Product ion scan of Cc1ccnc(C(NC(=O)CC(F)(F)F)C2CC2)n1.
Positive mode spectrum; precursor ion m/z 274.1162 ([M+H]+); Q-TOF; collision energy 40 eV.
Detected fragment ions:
s, above 30% of base peak:
132.069 [C8H8N2+] 147.092
m, 5-30%:
145.077 131.061 122.072
CCS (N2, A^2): 155.9
